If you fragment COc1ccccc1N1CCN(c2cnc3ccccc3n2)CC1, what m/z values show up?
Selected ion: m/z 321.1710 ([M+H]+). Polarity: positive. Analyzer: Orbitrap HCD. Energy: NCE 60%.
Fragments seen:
# medium (5-30%)
118.0650 [C8H8N+]; 121.0520 [C7H7NO+]; 129.0445 [C8H5N2+]; 145.0758 [C9H9N2+]; 147.0551; 198.1022 [C12H12N3+]
# large (30-100%)
120.0442 [C7H6NO+]; 172.0867 [C10H10N3+]
